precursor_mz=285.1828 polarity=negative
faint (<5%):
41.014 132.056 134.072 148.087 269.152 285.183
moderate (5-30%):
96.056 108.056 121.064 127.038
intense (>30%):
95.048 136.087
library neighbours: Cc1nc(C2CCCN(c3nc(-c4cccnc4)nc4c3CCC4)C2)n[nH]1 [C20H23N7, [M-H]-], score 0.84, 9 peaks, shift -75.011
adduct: [M-H]-
formula: C15H22N6
fragments: 136.087 C7H10N3-; 121.064 C6H7N3-; 95.048 C4H5N3-
smiles: c1c(C(C)C)ncnc1N1CCCC(c2n[nH]c(C)n2)C1
instrument: Orbitrap ID-X
collision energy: NCE 60%
